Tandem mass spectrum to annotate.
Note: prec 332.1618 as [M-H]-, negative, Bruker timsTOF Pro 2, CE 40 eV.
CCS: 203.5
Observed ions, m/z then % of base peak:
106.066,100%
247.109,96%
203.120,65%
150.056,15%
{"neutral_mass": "333.1689", "precursor_ion": "C17H22N3O4-", "fragments": "247.109 C13H15N2O3-, 203.120 C12H15N2O-, 106.066 C7H8N-", "formula": "C17H23N3O4", "rdbe": "8", "groups": "carboxylic acid; amide; urea; benzene ring; pyrrolidine", "smiles": "N1(C(=O)NC(C)C)CCCC1C(=O)Nc1ccc(C(=O)O)c(C)c1", "name": "2-methyl-4-[(2S)-1-[(propan-2-yl)carbamoyl]pyrrolidine-2-amido]benzoic acid"}
